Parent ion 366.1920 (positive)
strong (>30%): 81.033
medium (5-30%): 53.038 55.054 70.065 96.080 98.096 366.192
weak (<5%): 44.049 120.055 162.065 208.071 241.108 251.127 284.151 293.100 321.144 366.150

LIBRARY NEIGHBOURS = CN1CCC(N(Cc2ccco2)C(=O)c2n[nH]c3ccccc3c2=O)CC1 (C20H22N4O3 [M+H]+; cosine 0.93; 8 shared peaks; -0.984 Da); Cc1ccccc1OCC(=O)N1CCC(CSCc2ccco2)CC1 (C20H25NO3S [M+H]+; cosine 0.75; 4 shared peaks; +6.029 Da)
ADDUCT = [M+H]+
FORMULA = C20H23N5O2
GROUPS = amide, tertiary amine, pyridine, piperidine, furan, pyrazole
SMILES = CN1CCC(N(Cc2ccco2)C(=O)c2cccc(-n3cccn3)n2)CC1
INSTRUMENT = Orbitrap ID-X
COLLISION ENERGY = stepped or merged NCE 20/30/60
